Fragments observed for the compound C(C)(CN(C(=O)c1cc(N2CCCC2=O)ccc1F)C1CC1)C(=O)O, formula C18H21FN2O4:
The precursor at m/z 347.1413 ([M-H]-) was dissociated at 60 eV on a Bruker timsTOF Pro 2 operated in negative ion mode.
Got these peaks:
178.070 55
178.066 253
158.061 999 = C10H8NO-
118.029 95 = C7H4NO-
